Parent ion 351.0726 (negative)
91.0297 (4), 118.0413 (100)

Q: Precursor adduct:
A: [M-H]-
Q: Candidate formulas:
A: C18H13FN4OS (+1.3 ppm), C14H21FO5S2 (-4.5 ppm), C15H14ClF5N2 (+9.4 ppm); 124 CHNOPSFCl formulas within 10 ppm
Q: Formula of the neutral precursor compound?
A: C18H13FN4OS
Q: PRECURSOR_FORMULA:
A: C18H12FN4OS-
Q: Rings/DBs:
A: 14
Q: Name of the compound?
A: 5-(4-fluorophenyl)-6-methyl-2-[(pyrimidin-4-yl)methyl]-3H,4H-thieno[2,3-d]pyrimidin-4-one
Q: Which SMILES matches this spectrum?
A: Cc1sc2nc(Cc3ccncn3)[nH]c(=O)c2c1-c1ccc(F)cc1
Q: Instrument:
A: Bruker timsTOF Pro 2
Q: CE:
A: 60 eV
Q: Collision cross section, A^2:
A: 183.9
